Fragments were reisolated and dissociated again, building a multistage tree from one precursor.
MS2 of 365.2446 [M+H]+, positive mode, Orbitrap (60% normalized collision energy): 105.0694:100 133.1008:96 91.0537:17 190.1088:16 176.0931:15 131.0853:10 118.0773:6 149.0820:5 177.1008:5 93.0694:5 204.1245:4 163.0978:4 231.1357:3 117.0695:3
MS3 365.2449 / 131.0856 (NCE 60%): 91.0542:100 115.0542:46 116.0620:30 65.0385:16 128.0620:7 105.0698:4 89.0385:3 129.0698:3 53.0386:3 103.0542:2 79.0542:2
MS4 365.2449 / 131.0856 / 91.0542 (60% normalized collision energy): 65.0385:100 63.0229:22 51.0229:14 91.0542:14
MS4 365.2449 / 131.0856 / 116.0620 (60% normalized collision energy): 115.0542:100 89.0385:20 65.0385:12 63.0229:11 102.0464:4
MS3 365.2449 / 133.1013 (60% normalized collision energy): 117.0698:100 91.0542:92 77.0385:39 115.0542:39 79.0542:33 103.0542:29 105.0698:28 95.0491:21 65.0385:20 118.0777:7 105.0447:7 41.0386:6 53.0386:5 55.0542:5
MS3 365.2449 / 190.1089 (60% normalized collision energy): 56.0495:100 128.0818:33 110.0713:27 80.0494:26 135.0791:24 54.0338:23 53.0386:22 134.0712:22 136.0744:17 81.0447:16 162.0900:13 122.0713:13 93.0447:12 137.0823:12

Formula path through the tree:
C21H29N6+, minus C11H18N6 gives C10H11+, minus C3H4 gives C7H7+
C21H29N6+, minus C11H18N6 gives C10H11+, minus CH3 gives C9H8+
C21H29N6+, minus C11H16N6 gives C10H13+
C21H29N6+, minus C12H17N gives C9H12N5+
{"formula": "C21H28N6", "smiles": "CCc1nnc2cc(N3CCN(Cc4ccc(C(C)C)cc4)CC3)cnn12"}
